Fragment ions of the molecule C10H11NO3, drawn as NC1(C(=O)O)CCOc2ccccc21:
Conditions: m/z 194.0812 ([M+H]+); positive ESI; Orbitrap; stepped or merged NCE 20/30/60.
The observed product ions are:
(77.038 : 0.053)|(91.054 : 0.393)|(95.049 : 0.251)|(103.054 : 0.451)
(119.049 : 0.070)|(121.065 : 0.320)|(131.049 : 0.249)|(147.044 : 0.779)
(149.060 : 0.152)|(159.044 : 0.147)|(177.055 : 1.000)
